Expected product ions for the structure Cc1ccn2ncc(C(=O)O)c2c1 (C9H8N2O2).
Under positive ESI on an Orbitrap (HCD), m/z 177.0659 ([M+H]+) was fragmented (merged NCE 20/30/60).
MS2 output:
Product m/z	Abund %	Ion
177.0657	100	C9H9N2O2+
160.0390	13	C9H6NO2+
159.0550	25	C9H7N2O+
149.0707	8	C8H9N2O+
133.0758	29	C8H9N2+
110.0598	15
104.0493	13
95.0490	26
86.0034	16
79.0540	15
77.0384	8
65.0384	8
